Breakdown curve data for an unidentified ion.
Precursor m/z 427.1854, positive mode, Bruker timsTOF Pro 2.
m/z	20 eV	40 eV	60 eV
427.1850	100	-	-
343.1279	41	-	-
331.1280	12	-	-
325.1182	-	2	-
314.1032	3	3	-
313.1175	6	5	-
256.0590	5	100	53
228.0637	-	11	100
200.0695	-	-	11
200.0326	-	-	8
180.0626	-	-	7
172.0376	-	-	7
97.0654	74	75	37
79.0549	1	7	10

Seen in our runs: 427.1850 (C21H26F3N2O4+) tops the low-energy scan, 228.0637 (C11H9F3NO+) tops the high-energy scan.
Q: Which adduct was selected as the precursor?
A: [M+H]+
Q: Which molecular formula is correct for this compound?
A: C21H25F3N2O4
Q: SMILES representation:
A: CC1CN(C(=O)c2cc(N3CCCC3=O)cc(C(F)(F)F)c2)CC2(CCCOC2)O1
Q: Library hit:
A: 1-(3-{2-methyl-1,8-dioxa-4-azaspiro[5.5]undecane-4-carbonyl}-5-(trifluoromethyl)phenyl)pyrrolidin-2-one
